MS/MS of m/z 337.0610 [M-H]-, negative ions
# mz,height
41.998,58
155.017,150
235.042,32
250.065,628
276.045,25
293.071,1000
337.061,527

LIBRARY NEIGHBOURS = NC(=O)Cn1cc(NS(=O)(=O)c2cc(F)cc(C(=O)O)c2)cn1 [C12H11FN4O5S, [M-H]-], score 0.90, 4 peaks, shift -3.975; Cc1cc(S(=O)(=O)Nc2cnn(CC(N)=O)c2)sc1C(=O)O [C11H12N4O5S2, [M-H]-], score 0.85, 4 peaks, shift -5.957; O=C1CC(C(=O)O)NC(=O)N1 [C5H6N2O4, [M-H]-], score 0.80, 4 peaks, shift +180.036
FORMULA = C13H14N4O5S
FRAGMENTS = 293.071 C12H13N4O3S-; 250.065 C11H12N3O2S-; 155.017 C7H7O2S-; 41.998 CNO-
SMILES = Cc1cc(S(=O)(=O)Nc2cnn(CC(N)=O)c2)ccc1C(=O)O
INSTRUMENT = Orbitrap ID-X
COLLISION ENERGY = NCE 20%
